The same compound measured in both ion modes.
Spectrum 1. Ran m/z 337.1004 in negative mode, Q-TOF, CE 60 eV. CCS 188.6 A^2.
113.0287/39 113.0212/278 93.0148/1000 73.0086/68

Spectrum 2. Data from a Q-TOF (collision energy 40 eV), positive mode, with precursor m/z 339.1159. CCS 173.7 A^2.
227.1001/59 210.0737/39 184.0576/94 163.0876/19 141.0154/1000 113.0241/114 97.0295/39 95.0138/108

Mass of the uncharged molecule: 338.1077 from 337.1004 as [M-H]-; 338.1086 from 339.1159 as [M+H]+.
Formula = C16H16F2N2O4
Fragments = from the [M-H]- precursor, 113.0212 C6H3F2-, 93.0148 C6H2F-, 73.0086 C6H-
Smiles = O=C(c1c(F)cccc1F)N1CCN(C(=O)C2(C(=O)O)CC2)CC1
